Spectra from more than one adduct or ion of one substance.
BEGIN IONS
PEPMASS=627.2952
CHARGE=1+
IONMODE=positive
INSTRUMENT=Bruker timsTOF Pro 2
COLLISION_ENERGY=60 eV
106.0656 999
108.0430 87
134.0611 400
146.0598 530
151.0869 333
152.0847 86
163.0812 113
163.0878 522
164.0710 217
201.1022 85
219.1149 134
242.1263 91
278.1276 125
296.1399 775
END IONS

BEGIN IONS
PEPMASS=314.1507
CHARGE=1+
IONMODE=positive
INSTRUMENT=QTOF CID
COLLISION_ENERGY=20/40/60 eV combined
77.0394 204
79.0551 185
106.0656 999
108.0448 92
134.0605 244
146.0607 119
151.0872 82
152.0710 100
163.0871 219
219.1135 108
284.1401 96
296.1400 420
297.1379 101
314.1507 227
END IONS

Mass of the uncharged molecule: 313.1440 from 627.2952 as [2M+H]+; 313.1434 from 314.1507 as [M+H]+.
Anyone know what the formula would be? C17H19N3O3. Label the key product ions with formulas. from the [M+H]+ precursor, 296.1400 C17H18N3O2+, 163.0871 C9H11N2O+, 134.0605 C8H8NO+, 106.0656 C7H8N+, 77.0394 C6H5+. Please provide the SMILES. c1nc(C(=O)NC2CCOC2c2ccc(=O)[nH]c2)cc(C)c1C.
